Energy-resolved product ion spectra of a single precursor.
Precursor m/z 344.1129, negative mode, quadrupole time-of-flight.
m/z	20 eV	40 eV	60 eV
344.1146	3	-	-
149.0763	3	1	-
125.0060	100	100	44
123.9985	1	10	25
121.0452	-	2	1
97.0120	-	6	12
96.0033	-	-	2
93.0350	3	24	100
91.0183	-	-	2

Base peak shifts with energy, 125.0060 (C6H5OS-) first, then 93.0350 (C6H5O-) at the top of the ramp.
Which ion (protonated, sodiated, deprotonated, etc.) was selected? [M-H]-
What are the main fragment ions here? 125.0060 C6H5OS-, 123.9985 C6H4OS-, 97.0120 C5H5S-, 93.0350 C6H5O-
Molecular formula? C19H20FNO2S
Any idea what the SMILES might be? O=C(NCCS(=O)c1ccccc1)C1(c2cccc(F)c2)CCC1
Putative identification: N-[2-(benzenesulfinyl)ethyl]-1-(3-fluorophenyl)cyclobutane-1-carboxamide
